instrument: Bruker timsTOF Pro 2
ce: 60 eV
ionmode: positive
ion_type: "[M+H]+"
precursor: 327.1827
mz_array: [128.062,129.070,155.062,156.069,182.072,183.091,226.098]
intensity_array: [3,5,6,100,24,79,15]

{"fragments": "183.091 C12H11N2+; 182.072 C11H8N3+; 156.069 C10H8N2+", "formula": "C18H22N4O2", "rdbe": "10", "groups": "urea; benzene ring; morpholine; pyrimidine", "smiles": "c1cc(C(C)NC(=O)N2CCOCC2C)ccc1-c1cncnc1", "name": "3-methyl-N-{1-[4-(pyrimidin-5-yl)phenyl]ethyl}morpholine-4-carboxamide"}
